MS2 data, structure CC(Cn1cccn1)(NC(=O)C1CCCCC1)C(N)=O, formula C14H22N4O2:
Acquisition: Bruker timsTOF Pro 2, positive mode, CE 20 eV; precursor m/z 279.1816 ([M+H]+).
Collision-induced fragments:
83.086 24 C6H11+
111.081 7 C7H11O+
124.087 100 C6H10N3+
150.128 3 C10H16N+
166.123 8 C10H16NO+
169.109 7 C7H13N4O+
211.145 21 C11H19N2O2+
234.161 83 C13H20N3O+
261.172 3 C14H21N4O+
262.156 79 C14H20N3O2+
279.182 3 C14H23N4O2+
CCS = 165.8
